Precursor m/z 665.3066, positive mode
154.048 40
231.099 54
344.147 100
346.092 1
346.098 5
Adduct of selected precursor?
[2M+Na]+
Identify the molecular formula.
C17H23NO5
Annotate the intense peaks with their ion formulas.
344.147 C17H23NNaO5+, 154.048 C5H9NNaO3+
Translate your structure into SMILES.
C(=O)(O)C1COCCN1C(=O)CCCCc1ccc(OC)cc1
MS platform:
Bruker timsTOF Pro 2
Which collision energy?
60 eV
Collision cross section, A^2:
235.9
